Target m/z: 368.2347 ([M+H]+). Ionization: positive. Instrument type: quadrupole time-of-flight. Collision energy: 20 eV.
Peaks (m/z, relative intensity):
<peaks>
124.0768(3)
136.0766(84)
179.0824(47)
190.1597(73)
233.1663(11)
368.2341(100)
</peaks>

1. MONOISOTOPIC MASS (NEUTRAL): 367.2260
2. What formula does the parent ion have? C22H30N3O2+
3. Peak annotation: 233.1663 C14H21N2O+; 190.1597 C13H20N+; 179.0824 C9H11N2O2+; 136.0766 C8H10NO+
4. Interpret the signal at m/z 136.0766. C8H10NO+
5. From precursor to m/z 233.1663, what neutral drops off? C8H9NO
6. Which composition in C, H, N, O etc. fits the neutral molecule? C22H29N3O2
7. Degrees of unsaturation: 10
8. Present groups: urea, benzene ring, pyridine
9. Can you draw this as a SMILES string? Cc1ccc(CNC(=O)N2CCCC(C)(c3ccccc3)CC2)c(=O)n1C
